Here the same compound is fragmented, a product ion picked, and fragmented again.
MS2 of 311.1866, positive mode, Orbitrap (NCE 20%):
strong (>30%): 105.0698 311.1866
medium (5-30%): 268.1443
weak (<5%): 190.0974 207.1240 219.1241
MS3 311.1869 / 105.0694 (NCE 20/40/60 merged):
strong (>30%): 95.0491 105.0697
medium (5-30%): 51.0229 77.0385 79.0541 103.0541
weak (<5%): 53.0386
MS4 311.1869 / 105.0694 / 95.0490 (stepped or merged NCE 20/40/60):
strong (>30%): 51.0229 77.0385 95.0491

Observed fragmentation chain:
C18H23N4O+, minus C10H14N4O gives C8H9+
- Ion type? [M+H]+
- Formula: C18H22N4O
- Report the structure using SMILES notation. Cc1nnccc1C(=O)N1CCN(CCc2ccccc2)CC1
